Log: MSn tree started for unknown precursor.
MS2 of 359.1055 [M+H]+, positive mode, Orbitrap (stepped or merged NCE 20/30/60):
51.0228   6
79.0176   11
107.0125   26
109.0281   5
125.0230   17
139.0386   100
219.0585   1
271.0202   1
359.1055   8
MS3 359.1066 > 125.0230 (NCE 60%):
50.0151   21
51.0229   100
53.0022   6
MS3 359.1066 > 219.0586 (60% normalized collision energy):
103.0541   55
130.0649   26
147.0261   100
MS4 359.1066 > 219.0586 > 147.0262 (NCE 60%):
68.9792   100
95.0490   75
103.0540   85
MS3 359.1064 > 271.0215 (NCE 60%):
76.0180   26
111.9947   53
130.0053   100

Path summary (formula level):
C18H19N2O4S+ -(C12H14N2OS)-> C6H5O3+
C18H19N2O4S+ -(C7H8O3)-> C11H11N2OS+
Formula: C18H18N2O4S
Smiles: COC(=O)c1coc(Cn2cnc3sc4c(c3c2=O)CCC(C)C4)c1
